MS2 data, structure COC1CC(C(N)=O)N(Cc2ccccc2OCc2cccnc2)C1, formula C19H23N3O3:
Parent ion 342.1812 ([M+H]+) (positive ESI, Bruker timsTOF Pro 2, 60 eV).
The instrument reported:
65.039  57 [C5H5+], 91.055  42 [C7H7+], 92.050  999 [C6H6N+],
154.065  136 [C11H8N+], 155.073  64 [C11H9N+], 167.073  183 [C12H9N+],
170.096  59 [C12H12N+], 180.081  44 [C13H10N+], 183.068  86 [C12H9NO+],
196.075  41 [C13H10NO+], 197.083  21 [C13H11NO+], 198.091  36 [C13H12NO+]
Ion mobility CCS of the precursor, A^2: 174.7
